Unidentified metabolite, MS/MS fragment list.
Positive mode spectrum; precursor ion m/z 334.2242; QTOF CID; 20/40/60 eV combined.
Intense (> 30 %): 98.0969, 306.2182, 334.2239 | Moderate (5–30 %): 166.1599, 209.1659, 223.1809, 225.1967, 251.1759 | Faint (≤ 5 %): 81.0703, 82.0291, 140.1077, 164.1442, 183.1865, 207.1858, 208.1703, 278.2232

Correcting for [M+H]+, the parent compound comes out at 334.2242 - 1.0073 = 333.2169 Da.
The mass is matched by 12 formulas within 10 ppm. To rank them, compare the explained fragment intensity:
C17H27N5O2 +1.3 ppm, 100%
C14H28FN5O3 -2.1 ppm, 93%
C15H32N3O3P -3.6 ppm, 93%
C15H26F3N5 +8.7 ppm, 93%
m/z 140.1077 cannot arise from C15H26F3N5, but from C17H27N5O2 it is readily C8H14NO+.
Chosen: C17H27N5O2. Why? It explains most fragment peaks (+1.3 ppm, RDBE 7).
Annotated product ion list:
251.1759 C14H23N2O2+, loss of C3H5N3
225.1967 C13H25N2O+, loss of C4H3N3O
209.1659 C12H21N2O+, loss of C5H7N3O
166.1599 C11H20N+, loss of C6H8N4O2
98.0969 C6H12N+, loss of C11H16N4O2
For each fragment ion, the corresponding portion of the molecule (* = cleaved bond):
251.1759 *C(=O)N1CCC(C2CCCCCN2C(C)=O)CC1
225.1967 *N1CCC(C2CCCCCN2C(C)=O)CC1
98.0969 *C1CCCCCN1*
The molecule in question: 1-{2-[1-(1-methyl-1H-1,2,3-triazole-5-carbonyl)piperidin-4-yl]azepan-1-yl}ethan-1-one (C17H27N5O2), SMILES CC(=O)N1CCCCCC1C1CCN(C(=O)c2cnnn2C)CC1.
